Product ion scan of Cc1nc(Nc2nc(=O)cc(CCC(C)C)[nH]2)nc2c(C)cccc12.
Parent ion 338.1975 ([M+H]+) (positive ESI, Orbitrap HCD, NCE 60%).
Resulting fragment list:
67.0541 <4> | 82.0650 <3> | 95.0854 <6> | 108.0806 <3> | 130.0651 <2> | 140.1069 <15> | 157.0759 <9> (C10H9N2+) | 165.1022 <2> (C9H13N2O+) | 174.1025 <39> (C10H12N3+) | 175.0865 <28> | 199.0977 <100> | 200.0816 <6> | 281.1273 <3> (C15H15N5O+) | 338.1971 <10> (C19H24N5O+)
